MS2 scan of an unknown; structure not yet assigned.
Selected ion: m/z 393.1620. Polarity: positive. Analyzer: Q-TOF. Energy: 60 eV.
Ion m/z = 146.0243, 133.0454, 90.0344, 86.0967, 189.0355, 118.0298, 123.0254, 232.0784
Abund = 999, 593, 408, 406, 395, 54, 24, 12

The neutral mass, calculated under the [M+H]+ assumption, is 393.1620 - 1.0073 = 392.1547 Da.
Taking C23H21FN2O3 from the 128 candidates at 10 ppm (+2.8 ppm error, RDBE 14).
Taking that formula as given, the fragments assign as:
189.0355 C11H6FO2+, loss of C12H16N2O
133.0454 C9H6F+, loss of C14H16N2O3
90.0344 C6H4N+, loss of C17H18FNO3
86.0967 C5H12N+, loss of C18H10FNO3
Pretty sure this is O=C(Nc1ccccc1C(=O)N1CCCCC1)c1ccc(-c2ccccc2F)o1 - formula checks out as C23H21FN2O3.
